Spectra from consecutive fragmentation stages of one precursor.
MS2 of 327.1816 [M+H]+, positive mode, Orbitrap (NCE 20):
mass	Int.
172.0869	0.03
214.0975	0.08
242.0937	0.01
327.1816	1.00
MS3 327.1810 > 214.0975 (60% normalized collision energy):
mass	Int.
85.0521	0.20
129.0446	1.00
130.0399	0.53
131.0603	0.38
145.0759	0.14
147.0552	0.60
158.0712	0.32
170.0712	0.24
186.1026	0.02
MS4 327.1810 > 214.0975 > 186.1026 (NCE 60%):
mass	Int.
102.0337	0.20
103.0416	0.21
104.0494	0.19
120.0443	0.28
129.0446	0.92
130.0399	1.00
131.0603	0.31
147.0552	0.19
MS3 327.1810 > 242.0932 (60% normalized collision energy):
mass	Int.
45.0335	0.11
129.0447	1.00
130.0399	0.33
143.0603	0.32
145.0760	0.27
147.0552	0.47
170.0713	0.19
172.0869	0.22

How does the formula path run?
C18H23N4O2+ -(C6H11NO)-> C12H12N3O+ -(CO)-> C11H12N3+
C18H23N4O2+ -(C5H11N)-> C13H12N3O2+
- Neutral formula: C18H22N4O2
- Write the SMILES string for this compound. O=C(C1CN(c2cnc3ccccc3n2)CCO1)N1CCCCC1
